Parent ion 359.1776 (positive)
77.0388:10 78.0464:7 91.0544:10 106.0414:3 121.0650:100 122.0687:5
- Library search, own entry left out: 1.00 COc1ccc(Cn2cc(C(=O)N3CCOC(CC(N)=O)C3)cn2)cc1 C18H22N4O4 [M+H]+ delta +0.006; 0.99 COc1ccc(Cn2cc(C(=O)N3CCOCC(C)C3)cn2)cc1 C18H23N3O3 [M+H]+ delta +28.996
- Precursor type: [M+H]+
- Give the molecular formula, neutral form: C20H23FN2O3
- Major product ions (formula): 121.0650 C8H9O+; 91.0544 C7H7+; 78.0464 C6H6+; 77.0388 C6H5+
- Is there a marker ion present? 121.0650 = methoxybenzyl; 91.0544 = benzyl/tropylium; 77.0388 = phenyl
- Proposed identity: 1-(2-fluoro-4-methoxybenzoyl)-4-[(4-methoxyphenyl)methyl]piperazine
- Structure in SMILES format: COc1ccc(CN2CCN(C(=O)c3ccc(OC)cc3F)CC2)cc1
- Instrument: Bruker timsTOF Pro 2
- Which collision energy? 60 eV
- CCS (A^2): 192.4
